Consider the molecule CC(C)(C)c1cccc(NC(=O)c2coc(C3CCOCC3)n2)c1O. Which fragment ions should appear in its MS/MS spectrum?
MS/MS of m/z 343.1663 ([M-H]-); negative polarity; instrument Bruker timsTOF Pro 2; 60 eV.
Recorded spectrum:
Abundant:
164.107 174.092 [C11H12NO-] 190.086
Less abundant:
107.037 [C6H5NO-] 125.061 148.078 [C9H10NO-] 152.073 [C8H10NO2-] 158.061 [C10H8NO-] 159.069 [C10H9NO-] 163.099 175.063 188.106 199.066 213.105 [C13H13N2O-] 214.088
